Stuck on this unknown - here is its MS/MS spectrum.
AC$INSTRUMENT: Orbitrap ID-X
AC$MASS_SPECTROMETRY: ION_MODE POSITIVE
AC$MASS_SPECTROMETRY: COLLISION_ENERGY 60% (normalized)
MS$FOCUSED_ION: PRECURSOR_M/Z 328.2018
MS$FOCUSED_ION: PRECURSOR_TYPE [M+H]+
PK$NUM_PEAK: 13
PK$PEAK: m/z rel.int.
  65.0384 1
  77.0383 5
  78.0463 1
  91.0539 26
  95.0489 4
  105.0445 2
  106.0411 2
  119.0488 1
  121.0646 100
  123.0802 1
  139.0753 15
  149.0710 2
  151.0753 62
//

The [M+H]+ assignment implies a neutral mass of 328.2018 - 1.0073 = 327.1945 Da.
Formula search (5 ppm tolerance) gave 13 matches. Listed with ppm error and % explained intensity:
C19H25N3O2 -0.5 ppm, 100%
C14H26ClN7 +2.1 ppm, 62%
C16H26FN3O3 -4.0 ppm, 100%
C12H22FN9O +4.2 ppm, 65%
Equal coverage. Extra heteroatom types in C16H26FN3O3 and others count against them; C19H25N3O2 stands (-0.5 ppm, RDBE 9).
How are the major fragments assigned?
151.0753 C9H11O2+, loss of C10H15N3
139.0753 C8H11O2+, loss of C11H15N3
121.0646 C8H9O+, loss of C11H17N3O; methoxybenzyl
95.0489 C6H7O+, loss of C13H19N3O
91.0539 C7H7+, loss of C12H19N3O2; benzyl/tropylium
77.0383 C6H5+, loss of C13H21N3O2; phenyl
Compound: 1-(2,4-dimethoxybenzyl)-4-(pyridin-4-ylmethyl)piperazine. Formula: C19H25N3O2. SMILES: COc1ccc(CN2CCN(Cc3ccncc3)CC2)c(OC)c1.
